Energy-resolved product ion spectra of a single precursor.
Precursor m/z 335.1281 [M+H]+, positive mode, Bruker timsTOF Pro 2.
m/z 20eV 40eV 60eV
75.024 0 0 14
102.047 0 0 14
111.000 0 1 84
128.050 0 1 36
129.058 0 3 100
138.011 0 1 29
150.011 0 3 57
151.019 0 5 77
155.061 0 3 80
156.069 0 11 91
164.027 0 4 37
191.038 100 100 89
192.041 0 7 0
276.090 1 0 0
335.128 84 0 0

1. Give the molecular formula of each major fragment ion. 191.038 C10H8ClN2+; 156.069 C10H8N2+; 155.061 C10H7N2+; 128.050 C9H6N+; 111.000 C6H4Cl+; 75.024 C6H3+
2. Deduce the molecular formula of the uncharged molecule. C16H19ClN4O2
3. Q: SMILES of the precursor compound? CNC(=O)C1CN(Cc2ccn(-c3ccc(Cl)cc3)n2)CCO1
